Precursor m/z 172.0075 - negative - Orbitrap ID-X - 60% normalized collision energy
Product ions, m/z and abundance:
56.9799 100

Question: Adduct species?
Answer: [M-H]-
Question: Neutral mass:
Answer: 173.0147
Question: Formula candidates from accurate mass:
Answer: C6H7NO3S (+0.6 ppm), C4HF2N5O (-0.8 ppm), C4H9F2NS2 (+1.9 ppm), C6H5ClFN3 (-4.8 ppm)
Question: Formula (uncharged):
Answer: C6H7NO3S
Question: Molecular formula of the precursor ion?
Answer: C6H6NO3S-
Question: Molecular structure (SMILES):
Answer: COCc1ncc(C(=O)O)s1
